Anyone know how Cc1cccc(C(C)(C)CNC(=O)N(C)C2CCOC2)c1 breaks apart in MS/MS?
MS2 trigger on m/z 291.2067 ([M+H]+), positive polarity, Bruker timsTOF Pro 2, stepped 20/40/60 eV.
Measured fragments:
strong (>30%): 102.092 [C5H12NO+] 105.070 291.207 [C17H27N2O2+]
medium (5-30%): 74.061 [C3H8NO+] 84.082 [C5H10N+] 128.071 [C6H10NO2+] 145.098 [C6H13N2O2+]
weak (<5%): 71.050 [C4H7O+] 77.039 [C6H5+] 79.055 [C6H7+] 103.055 119.086 [C9H11+]
